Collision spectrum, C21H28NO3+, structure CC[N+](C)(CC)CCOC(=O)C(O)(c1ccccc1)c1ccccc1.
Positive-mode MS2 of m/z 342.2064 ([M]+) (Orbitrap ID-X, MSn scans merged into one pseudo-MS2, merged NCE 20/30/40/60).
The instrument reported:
Strong (>30%): [73.028 105.033 132.138 342.206]
Medium (5-30%): [45.033 51.023 72.081 77.038 88.112 95.049 183.080]
Weak (<5%): [86.096]
